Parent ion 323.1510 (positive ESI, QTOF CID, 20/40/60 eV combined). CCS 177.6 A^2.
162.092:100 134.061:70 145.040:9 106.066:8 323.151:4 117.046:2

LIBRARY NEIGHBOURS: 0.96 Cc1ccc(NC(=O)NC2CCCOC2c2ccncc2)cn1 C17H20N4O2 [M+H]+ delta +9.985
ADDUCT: [M+H]+
CANDIDATE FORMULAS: C18H18N4O2 (+2.3 ppm), C10H23ClN8S (-5.5 ppm), C11H15FN10O (+7.1 ppm), C9H21F3N4O5 (-8.3 ppm); 39 CHNOPSFCl formulas within 10 ppm
FORMULA: C18H18N4O2
SMILES: O=C(NC1CCCOC1c1ccncc1)c1cccc2cn[nH]c12
NAME: N-[(2R,3S)-2-(pyridin-4-yl)oxan-3-yl]-1H-indazole-7-carboxamide
